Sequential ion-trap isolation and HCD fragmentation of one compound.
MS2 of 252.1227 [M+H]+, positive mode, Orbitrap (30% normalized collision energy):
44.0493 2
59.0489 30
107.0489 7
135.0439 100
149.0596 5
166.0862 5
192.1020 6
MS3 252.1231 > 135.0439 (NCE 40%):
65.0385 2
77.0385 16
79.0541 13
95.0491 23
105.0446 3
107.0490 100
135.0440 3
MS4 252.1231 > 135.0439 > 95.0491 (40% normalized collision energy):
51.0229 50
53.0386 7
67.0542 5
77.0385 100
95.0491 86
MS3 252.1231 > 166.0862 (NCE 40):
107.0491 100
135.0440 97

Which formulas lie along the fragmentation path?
C13H18NO4+ -(C5H11NO2)-> C8H7O2+ -(C2O)-> C6H7O+
C13H18NO4+ -(C4H6O2)-> C9H12NO2+
- Which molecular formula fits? C13H17NO4
- What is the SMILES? COC(C)C(=O)N(C)Cc1ccc(C(=O)O)cc1
